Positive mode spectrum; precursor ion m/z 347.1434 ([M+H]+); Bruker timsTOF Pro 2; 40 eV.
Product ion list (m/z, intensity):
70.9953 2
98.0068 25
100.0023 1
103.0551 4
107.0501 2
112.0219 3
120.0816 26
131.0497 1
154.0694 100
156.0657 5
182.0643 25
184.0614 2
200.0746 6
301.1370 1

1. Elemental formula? C18H22N2O3S
2. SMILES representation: CC(C)(C)c1nc(CC(=O)NC(Cc2ccccc2)C(=O)O)cs1
